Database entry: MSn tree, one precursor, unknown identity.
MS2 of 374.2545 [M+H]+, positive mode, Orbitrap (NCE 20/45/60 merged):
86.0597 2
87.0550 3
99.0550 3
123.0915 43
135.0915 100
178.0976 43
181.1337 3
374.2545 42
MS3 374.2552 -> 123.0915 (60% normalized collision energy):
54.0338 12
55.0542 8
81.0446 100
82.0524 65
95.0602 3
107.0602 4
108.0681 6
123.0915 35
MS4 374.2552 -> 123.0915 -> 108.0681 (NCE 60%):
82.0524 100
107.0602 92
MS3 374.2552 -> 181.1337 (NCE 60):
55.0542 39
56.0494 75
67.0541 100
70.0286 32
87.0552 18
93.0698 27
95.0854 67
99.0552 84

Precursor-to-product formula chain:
C20H32N5O2+ -(C13H21N3O2)-> C7H11N2+ -(CH3)-> C6H8N2+
C20H32N5O2+ -(C10H15N3O)-> C10H17N2O+
1. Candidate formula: C20H31N5O2
2. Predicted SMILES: CC(=O)N1CCN(C(=O)NCc2cnc3n2CCCC3)CC12CCCCC2
3. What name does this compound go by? 1-acetyl-N-({5H,6H,7H,8H-imidazo[1,2-a]pyridin-3-yl}methyl)-1,4-diazaspiro[5.5]undecane-4-carboxamide
